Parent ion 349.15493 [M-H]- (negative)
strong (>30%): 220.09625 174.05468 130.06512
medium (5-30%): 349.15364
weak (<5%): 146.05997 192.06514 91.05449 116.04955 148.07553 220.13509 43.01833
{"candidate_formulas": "C11H20F2N8O3 (-1.2 ppm), C14H19FN8O2 (+2.0 ppm), C21H22N2O3 (-2.4 ppm), C15H27ClF4O2 (-3.9 ppm), C14H28ClN4O2P (-4.7 ppm); 27 CHNOPSFCl formulas within 5 ppm", "formula": "C21H22N2O3", "fragments": "220.09625 C12H14NO3-; 174.05468 C10H8NO2-; 130.06512 C9H8N-", "class": "Benzene and substituted derivatives / Benzoic acids and derivatives", "smiles": "CCOC(=O)C(Cc1c[nH]c2ccccc12)NC(=O)c1ccc(C)cc1", "instrument": "Orbitrap ID-X", "collision_energy": "merged NCE 15/20/60"}
